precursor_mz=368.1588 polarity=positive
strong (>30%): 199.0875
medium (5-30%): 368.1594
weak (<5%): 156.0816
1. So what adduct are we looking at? [M+H]+
2. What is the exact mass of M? 367.1508
3. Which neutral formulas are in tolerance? C20H24ClF2NO (+0.2 ppm), C18H20F3N3O2 (+2.1 ppm), C15H27ClFN3O2S (+5.1 ppm), C14H26ClF4NO3 (-6.0 ppm), C23H20F3N (-8.9 ppm); 77 CHNOPSFCl formulas within 10 ppm
4. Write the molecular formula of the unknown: C18H20F3N3O2
5. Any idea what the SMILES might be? O=C(NCCc1ccc2ccccc2n1)N1CCC(O)(C(F)(F)F)CC1
6. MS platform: Bruker timsTOF Pro 2
7. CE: 20 eV
8. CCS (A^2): 183.6
